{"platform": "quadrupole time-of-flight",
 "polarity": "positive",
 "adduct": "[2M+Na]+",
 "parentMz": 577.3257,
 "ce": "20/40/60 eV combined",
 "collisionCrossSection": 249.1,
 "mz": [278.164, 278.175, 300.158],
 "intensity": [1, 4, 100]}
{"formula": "C16H23NO3", "fragments": "300.158 C16H23NNaO3+"}
